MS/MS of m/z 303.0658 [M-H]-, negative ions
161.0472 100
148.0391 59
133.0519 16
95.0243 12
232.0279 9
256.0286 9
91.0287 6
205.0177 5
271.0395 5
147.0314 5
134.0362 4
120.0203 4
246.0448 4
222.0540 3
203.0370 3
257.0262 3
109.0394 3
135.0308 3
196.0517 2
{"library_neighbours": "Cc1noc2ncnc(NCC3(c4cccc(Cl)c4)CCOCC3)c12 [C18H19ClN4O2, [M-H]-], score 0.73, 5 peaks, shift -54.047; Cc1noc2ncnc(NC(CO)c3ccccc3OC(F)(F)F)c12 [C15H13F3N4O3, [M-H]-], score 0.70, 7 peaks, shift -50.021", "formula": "C14H13ClN4O2", "fragments": "271.0395 C13H8ClN4O-; 256.0286 C13H7ClN3O-; 161.0472 C7H5N4O-; 147.0314 C6H3N4O-; 133.0519 C6H5N4-", "smiles": "Cc1noc2ncnc(NC(CO)c3cccc(Cl)c3)c12", "instrument": "Bruker timsTOF Pro 2", "collision_energy": "40 eV", "ccs": "168.1"}
